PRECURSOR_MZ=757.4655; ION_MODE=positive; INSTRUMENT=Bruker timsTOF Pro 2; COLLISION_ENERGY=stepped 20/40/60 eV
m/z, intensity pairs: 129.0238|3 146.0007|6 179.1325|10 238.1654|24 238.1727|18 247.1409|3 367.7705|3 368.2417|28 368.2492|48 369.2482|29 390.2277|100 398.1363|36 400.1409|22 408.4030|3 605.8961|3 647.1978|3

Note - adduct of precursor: [2M+Na]+
Neutral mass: 367.2372
Based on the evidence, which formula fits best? C21H29N5O
Contained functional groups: amide; tertiary amine; benzene ring; piperazine; pyrazole
Name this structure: N-methyl-2-[4-(5-methyl-1H-pyrazol-3-yl)piperazin-1-yl]-N-(1,2,3,4-tetrahydronaphthalen-1-yl)acetamide
Structure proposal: Cc1cc(N2CCN(CC(=O)N(C)C3CCCc4ccccc43)CC2)n[nH]1
